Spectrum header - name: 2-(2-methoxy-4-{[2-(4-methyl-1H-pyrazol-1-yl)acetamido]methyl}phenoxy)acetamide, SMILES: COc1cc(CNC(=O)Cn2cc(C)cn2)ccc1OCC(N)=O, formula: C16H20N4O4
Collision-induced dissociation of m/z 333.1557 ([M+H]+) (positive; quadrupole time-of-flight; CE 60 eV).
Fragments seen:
94.042 19
122.037 37 C5H4N3O+
137.061 100 C8H9O2+
CCS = 174.5
